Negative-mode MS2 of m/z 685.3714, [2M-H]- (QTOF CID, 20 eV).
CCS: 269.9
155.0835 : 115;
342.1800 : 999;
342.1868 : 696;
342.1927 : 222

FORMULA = C19H25N3O3
FRAGMENTS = 155.0835 C7H11N2O2-
SMILES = O1CC(=O)NC12CCN(C(=O)NCC1CC(c3ccccc3)C1)CC2
